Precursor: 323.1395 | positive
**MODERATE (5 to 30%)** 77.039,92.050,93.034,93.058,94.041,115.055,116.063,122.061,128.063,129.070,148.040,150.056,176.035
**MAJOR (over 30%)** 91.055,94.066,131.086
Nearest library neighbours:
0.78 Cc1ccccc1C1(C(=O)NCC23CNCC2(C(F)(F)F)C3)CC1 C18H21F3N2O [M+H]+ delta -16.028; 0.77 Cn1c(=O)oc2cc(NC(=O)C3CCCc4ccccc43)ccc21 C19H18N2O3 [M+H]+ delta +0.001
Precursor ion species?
[M+H]+
Formula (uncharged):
C19H18N2O3
Annotate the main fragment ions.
131.086 C10H11+; 129.070 C10H9+; 122.061 C7H8NO+; 116.063 C9H8+; 115.055 C9H7+; 94.066 C6H8N+; 92.050 C6H6N+; 91.055 C7H7+
What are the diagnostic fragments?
91.055 = benzyl/tropylium; 77.039 = phenyl
Translate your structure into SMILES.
CC1(NC(=O)c2ccc3c(c2)NC(=O)CO3)Cc2ccccc2C1
Which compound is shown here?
N-(2-methyl-2,3-dihydro-1H-inden-2-yl)-3-oxo-3,4-dihydro-2H-1,4-benzoxazine-6-carboxamide
MS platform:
Bruker timsTOF Pro 2
Energy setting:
60 eV
Collision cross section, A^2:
179.7
